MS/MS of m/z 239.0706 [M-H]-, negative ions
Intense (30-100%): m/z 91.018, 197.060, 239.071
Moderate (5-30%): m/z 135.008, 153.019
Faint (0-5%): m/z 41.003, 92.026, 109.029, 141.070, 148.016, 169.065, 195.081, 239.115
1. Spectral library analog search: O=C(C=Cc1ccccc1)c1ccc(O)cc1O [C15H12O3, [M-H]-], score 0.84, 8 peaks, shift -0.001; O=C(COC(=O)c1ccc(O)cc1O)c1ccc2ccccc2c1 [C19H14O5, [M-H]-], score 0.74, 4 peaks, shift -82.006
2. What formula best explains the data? C15H12O3
3. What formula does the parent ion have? C15H11O3-
4. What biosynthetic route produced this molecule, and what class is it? Shikimates and Phenylpropanoids / Flavonoids
5. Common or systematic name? 7-hydroxyflavanone
6. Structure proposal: c1ccccc1C1CC(=O)c2ccc(O)cc2O1
7. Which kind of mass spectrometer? Orbitrap ID-X
8. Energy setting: NCE 20/45/60 merged
